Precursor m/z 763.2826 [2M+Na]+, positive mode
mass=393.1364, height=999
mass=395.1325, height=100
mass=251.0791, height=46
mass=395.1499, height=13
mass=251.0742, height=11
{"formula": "C19H22N4O2S", "precursor_ion": "C38H44N8NaO4S2+", "fragments": "251.0791 C13H12N2NaO2+", "groups": "amide, benzene ring, pyrazole, thiazole", "smiles": "Cc1nc(CCNC(=O)c2nn(-c3cccc(C(C)C)c3)cc2O)cs1", "instrument": "Bruker timsTOF Pro 2", "collision_energy": "60 eV", "ccs": "282.5"}
